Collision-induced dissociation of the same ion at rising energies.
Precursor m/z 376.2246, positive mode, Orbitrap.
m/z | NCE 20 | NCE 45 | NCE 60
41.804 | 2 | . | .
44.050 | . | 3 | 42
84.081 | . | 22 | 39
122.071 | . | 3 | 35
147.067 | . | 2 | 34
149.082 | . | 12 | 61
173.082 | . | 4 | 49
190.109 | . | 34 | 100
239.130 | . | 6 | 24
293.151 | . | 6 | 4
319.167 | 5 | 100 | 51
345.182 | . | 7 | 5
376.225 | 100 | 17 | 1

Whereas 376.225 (C21H26N7+) is the most intense fragment under gentle conditions, 190.109 (C9H12N5+) prevails under harsh ones.
Adduct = [M+H]+
Fragments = 319.167 C18H19N6+; 239.130 C14H15N4+; 190.109 C9H12N5+; 173.082 C9H9N4+; 84.081 C5H10N+; 44.050 C2H6N+
Formula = C21H25N7
Smiles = n1c(N2CCN(C)CC2)cc(Nc2cc(C)[nH]n2)nc1C=Cc1ccccc1
